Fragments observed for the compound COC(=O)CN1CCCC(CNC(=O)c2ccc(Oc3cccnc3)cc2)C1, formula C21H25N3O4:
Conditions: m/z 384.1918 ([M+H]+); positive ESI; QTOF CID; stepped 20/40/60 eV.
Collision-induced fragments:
m/z	Rel. Int.	Annotation
115.055	0.077
141.058	0.088	C10H7N+
142.066	0.119	C10H8N+
170.061	0.061	C11H8NO+
170.118	0.021	C9H16NO2+
198.056	1.000	C12H8NO2+
324.172	0.069	C19H22N3O2+
384.192	0.921	C21H26N3O4+
